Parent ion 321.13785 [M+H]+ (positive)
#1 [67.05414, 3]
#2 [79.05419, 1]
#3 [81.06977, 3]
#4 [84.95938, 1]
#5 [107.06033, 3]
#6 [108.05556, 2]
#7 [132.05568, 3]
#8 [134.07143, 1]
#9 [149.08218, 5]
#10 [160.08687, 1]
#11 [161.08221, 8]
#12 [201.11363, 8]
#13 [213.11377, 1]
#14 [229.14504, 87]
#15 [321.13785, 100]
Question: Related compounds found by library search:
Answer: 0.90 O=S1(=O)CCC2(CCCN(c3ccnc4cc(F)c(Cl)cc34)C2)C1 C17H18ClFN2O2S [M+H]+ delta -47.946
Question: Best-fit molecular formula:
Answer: C15H20N4O2S
Question: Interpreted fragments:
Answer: 229.14504 C13H17N4+; 201.11363 C11H13N4+; 161.08221 C8H9N4+
Question: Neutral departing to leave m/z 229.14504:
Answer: C2H4O2S
Question: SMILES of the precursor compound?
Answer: Cc1nc(N2CCCC3(CCS(=O)(=O)C3)C2)c2cc[nH]c2n1
Question: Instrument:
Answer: Orbitrap ID-X
Question: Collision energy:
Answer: stepped or merged NCE 15/20/60
